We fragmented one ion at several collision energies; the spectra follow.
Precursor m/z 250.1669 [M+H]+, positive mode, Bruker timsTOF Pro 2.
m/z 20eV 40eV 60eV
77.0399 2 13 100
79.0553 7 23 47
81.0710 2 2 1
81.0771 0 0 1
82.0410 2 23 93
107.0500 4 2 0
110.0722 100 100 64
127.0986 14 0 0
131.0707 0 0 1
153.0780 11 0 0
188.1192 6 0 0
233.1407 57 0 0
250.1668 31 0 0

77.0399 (C6H5+) becomes the base peak at high energy, while 110.0722 (C5H8N3+) holds that role at low energy.
Q: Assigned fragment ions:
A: 233.1407 C12H17N4O+; 153.0780 C6H9N4O+; 127.0986 C5H11N4+; 110.0722 C5H8N3+; 82.0410 C3H4N3+; 79.0553 C6H7+; 77.0399 C6H5+
Q: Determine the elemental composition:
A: C12H19N5O
Q: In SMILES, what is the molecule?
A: CCn1ncc(CNC(=O)C2CC(N)C3CC23)n1
Q: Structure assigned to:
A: rac-(1R,2R,4S,5S)-4-amino-N-[(2-ethyl-2H-1,2,3-triazol-4-yl)methyl]bicyclo[3.1.0]hexane-2-carboxamide
